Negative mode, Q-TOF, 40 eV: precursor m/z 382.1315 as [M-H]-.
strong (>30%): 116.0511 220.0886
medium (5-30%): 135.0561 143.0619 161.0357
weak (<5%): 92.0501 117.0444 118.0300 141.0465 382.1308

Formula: C22H17N5O2
Rdbe: 17
Smiles: c1(-c2nn(-c3ccccc3)cc2C(=O)Nc2ccc(C(N)=O)cc2)cccnc1
Name: N-(4-carbamoylphenyl)-1-phenyl-3-(pyridin-3-yl)-1H-pyrazole-4-carboxamide
